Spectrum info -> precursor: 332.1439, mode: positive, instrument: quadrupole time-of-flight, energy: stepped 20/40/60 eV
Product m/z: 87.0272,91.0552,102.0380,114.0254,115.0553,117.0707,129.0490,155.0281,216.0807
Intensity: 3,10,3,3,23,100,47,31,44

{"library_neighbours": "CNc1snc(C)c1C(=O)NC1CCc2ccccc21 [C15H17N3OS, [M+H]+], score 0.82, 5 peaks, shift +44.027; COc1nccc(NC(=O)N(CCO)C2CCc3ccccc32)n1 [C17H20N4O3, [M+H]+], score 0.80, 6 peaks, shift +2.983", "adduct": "[M+H]+", "formula": "C17H21N3O2S", "fragments": "155.0281 C6H7N2OS+, 129.0490 C5H9N2S+, 117.0707 C9H9+, 115.0553 C9H7+, 91.0552 C7H7+", "groups": "alcohol, urea, benzene ring, thiazole", "smiles": "CCc1cnc(NC(=O)N(CCO)C2CCc3ccccc32)s1"}
